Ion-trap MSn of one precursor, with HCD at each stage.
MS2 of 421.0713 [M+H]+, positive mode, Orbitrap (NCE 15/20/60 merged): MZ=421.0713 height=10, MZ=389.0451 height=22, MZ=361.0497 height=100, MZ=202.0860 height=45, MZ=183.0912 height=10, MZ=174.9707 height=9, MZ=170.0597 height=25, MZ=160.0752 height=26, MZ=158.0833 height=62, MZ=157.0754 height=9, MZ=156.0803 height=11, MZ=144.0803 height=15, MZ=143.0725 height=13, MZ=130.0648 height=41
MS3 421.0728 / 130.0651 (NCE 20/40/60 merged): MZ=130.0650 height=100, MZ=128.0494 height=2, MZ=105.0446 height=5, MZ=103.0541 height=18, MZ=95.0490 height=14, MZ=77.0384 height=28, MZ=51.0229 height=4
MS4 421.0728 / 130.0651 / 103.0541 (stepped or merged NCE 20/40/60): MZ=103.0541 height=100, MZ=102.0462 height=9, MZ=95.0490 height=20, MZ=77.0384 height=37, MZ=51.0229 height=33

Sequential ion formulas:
C20H19Cl2N2O4+, minus C11H11Cl2NO4 gives C9H8N+, minus CHN gives C8H7+
{"formula": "C20H18Cl2N2O4", "smiles": "COC(=O)C(Cc1c[nH]c2ccccc12)NC(=O)COc1ccc(Cl)cc1Cl"}
